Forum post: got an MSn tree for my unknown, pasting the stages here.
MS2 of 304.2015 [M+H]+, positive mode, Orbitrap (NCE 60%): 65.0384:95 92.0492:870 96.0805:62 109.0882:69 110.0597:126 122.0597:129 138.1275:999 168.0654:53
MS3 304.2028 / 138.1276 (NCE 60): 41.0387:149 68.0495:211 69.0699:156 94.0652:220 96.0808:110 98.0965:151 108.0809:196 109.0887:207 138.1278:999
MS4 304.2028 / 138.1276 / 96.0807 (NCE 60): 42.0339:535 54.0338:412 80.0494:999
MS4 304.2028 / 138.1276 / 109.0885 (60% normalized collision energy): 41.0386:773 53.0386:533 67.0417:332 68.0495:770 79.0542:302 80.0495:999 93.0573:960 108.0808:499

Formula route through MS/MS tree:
C17H26N3O2+, minus C8H10N2O2 gives C9H16N+, minus C3H6 gives C6H10N+
C17H26N3O2+, minus C8H10N2O2 gives C9H16N+, minus C2H5 gives C7H11N+
Anyone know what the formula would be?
C17H25N3O2
Connectivity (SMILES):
COc1cc(C)cnc1C(=O)NCC1CCN(C2CC2)CC1
